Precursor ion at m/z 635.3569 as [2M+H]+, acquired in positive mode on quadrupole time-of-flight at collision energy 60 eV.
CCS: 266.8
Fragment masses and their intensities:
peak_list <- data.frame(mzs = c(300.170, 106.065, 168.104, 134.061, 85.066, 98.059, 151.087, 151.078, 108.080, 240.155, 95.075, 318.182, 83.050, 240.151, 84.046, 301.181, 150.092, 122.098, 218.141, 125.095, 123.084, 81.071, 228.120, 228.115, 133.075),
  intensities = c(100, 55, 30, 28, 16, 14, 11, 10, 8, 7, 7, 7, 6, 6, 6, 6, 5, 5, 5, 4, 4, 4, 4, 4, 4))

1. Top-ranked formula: C17H23N3O3
2. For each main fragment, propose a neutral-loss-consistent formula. 168.104 C9H14NO2+, 151.078 C9H11O2+, 134.061 C8H8NO+, 106.065 C7H8N+, 95.075 C6H9N+, 85.066 C5H9O+, 84.046 C4H6NO+, 83.050 C5H7O+
3. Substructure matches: amide; lactam; pyridine
4. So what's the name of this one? rac-3-ethyl-N-[(2R,3R)-6-oxo-2-(oxolan-2-yl)piperidin-3-yl]pyridine-2-carboxamide
5. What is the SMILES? CCc1cccnc1C(=O)NC1CCC(=O)NC1C1CCCO1
